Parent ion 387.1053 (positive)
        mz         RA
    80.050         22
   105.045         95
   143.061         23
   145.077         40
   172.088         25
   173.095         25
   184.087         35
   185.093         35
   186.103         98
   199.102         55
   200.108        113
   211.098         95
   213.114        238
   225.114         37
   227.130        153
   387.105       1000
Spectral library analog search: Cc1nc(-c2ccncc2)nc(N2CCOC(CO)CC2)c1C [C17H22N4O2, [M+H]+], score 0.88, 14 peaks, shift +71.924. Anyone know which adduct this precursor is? [M+H]+. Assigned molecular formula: C19H19ClN4OS. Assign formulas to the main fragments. 227.130 C13H15N4+, 225.114 C13H13N4+, 213.114 C12H13N4+, 211.098 C12H11N4+, 186.103 C11H12N3+, 184.087 C11H10N3+, 145.077 C9H9N2+, 105.045 C6H5N2+. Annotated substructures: pyridine, morpholine, thiophene, pyrimidine, aryl chloride. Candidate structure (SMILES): Cc1nc(-c2ccncc2)nc(N2CCOC(c3ccc(Cl)s3)C2)c1C. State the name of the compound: 2-(5-chlorothiophen-2-yl)-4-[5,6-dimethyl-2-(pyridin-4-yl)pyrimidin-4-yl]morpholine. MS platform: Bruker timsTOF Pro 2. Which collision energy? stepped 20/40/60 eV. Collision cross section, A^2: 196.1.
